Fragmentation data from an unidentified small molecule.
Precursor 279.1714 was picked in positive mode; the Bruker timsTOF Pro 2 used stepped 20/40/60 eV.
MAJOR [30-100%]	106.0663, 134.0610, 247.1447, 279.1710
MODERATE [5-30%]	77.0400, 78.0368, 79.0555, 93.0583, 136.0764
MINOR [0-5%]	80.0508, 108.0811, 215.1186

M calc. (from [M+H]+): 279.1714 - 1.0073 = 278.1641 Da
How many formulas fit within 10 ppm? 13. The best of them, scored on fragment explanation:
C15H22N2O3 +3.9 ppm, 60%
C10H23ClN6O +7.0 ppm, 55%
C9H23N6O2P +7.6 ppm, 59%
Formula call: C15H22N2O3 | +3.9 ppm | RDBE 6
Interpretation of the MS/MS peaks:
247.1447 C14H19N2O2+, loss of methanol (CH4O)
136.0764 C8H10NO+, loss of C7H13NO2
134.0610 C8H8NO+, loss of C7H15NO2
106.0663 C7H8N+, loss of C8H15NO3
77.0400 C6H5+, loss of C9H18N2O3
Q: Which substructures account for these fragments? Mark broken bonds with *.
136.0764 *C(=O)c1cncc(CC)c1
134.0610 *C(=O)c1cncc(CC)c1
106.0663 *c1cncc(CC)c1
Assigned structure CCc1cncc(C(=O)N2CC(OC)CC2COC)c1; molecular formula C15H22N2O3.
